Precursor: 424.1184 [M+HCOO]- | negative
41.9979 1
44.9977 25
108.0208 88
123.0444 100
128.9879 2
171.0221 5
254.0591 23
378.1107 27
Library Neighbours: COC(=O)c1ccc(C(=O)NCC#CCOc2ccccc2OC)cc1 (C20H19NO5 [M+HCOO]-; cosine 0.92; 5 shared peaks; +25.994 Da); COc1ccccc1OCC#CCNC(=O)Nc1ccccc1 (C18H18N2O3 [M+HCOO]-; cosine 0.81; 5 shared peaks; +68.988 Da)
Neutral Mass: 379.1202
Candidate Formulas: C17H21N3O5S (0.0 ppm), C12H24F2NO8P (-1.5 ppm), C14H25ClF3NO3S (+1.6 ppm), C14H19F2N3O7 (+2.9 ppm), C18H22FN3OS2 (+3.6 ppm); 63 CHNOPSFCl formulas within 5 ppm
Formula: C17H21N3O5S
Groups: lactam; methoxy; sulfonamide; benzene ring
Smiles: C1CNC(=O)c2cc(S(=O)(=O)NCCOc3ccccc3OC)cn2C1
Instrument: Orbitrap ID-X
Collision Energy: merged NCE 15/20/60
